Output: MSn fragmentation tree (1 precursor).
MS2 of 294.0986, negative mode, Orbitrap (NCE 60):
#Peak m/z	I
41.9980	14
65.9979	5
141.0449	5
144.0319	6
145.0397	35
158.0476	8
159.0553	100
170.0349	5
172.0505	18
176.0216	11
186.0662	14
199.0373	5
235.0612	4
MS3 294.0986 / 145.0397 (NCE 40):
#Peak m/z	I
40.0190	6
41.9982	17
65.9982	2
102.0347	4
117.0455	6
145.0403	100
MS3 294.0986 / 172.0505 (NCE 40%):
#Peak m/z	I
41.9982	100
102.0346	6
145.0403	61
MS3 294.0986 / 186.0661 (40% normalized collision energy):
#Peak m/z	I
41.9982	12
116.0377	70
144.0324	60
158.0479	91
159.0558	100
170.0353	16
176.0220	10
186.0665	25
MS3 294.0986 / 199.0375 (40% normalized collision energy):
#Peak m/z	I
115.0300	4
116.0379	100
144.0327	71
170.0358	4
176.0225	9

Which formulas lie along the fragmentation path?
C15H12N5O2-, minus C6H6N2O gives C9H6N3O-
C15H12N5O2-, minus C5H4N2O gives C10H8N3O-
C15H12N5O2-, minus C5H7N2 gives C10H5N3O2-
Question: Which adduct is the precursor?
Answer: [M-H]-
Question: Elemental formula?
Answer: C15H13N5O2
Question: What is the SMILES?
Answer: CN(Cc1nc(=O)c2ccccc2[nH]1)C(=O)c1cnccn1
